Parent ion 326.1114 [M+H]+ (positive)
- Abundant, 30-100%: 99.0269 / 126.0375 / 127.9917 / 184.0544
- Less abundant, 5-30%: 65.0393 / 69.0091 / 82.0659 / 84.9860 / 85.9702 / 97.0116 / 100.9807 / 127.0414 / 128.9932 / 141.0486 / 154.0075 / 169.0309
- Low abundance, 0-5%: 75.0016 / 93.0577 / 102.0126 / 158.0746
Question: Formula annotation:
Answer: C13H19N5OS2
Question: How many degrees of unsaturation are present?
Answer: 7
Question: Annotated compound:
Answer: 1-(5-tert-butyl-1,3,4-thiadiazol-2-yl)-3-[(5-ethyl-1,3-thiazol-2-yl)methyl]urea
Question: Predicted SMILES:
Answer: CC(C)(C)c1nnc(NC(=O)NCc2ncc(CC)s2)s1
Question: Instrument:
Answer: Bruker timsTOF Pro 2
Question: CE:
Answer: 60 eV
Question: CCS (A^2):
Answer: 181.7
